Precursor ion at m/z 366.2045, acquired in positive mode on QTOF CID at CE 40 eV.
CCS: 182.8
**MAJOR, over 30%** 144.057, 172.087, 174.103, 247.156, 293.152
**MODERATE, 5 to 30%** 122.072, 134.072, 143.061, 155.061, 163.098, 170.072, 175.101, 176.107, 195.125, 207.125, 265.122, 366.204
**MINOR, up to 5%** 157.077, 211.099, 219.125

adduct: [M+H]+
formula: C19H23N7O
smiles: N#Cc1cccc(NC2CCN(c3nc(C(=O)N(C)C)nc(C)c3C)C2)n1
